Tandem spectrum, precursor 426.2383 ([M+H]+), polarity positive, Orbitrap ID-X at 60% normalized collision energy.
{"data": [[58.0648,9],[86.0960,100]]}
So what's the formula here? C24H31N3O4
Write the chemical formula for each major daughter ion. 86.0960 C5H12N+, 58.0648 C3H8N+
Best-matching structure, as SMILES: C(=O)(CN(CC)CC)N1N=C(c2ccc(OC)cc2)CC1c1cccc(OC)c1OC
